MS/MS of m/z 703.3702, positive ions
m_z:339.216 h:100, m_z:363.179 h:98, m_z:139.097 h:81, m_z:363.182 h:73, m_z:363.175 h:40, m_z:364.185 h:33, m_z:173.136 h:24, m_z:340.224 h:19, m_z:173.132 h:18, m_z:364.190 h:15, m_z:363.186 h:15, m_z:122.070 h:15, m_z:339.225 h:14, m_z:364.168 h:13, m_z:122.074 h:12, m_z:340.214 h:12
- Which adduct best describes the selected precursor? [2M+Na]+
- Mass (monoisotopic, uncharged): 340.1899
- Identify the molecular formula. C19H24N4O2
- SMILES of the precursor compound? CC1CCCC(C)N1C(=O)Cn1cc(C(N)=O)c(-c2ccccc2)n1
- Instrument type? Bruker timsTOF Pro 2
- Collision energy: 60 eV
- CCS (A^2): 262.1
